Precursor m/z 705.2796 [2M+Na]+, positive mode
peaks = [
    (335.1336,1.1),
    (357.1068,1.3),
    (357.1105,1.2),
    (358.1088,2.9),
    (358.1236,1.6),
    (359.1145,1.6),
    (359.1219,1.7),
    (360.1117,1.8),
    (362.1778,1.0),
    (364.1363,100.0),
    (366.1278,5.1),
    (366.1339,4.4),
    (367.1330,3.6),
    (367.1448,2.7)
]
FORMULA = C17H24FNO3S
INSTRUMENT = Bruker timsTOF Pro 2
COLLISION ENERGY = 20 eV
CCS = 269.9
